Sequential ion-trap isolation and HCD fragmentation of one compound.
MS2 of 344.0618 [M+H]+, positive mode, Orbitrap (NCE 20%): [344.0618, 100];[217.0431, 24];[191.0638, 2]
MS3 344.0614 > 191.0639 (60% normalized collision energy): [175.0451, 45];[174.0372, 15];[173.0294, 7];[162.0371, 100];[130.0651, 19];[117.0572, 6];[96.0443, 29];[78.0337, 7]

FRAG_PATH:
C17H15ClN3OS+ -(C7H4ClNO)-> C10H11N2S+
1. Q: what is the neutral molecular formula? C17H14ClN3OS
2. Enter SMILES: O=C(NCc1ccnc(-c2cccs2)c1)Nc1ccccc1Cl
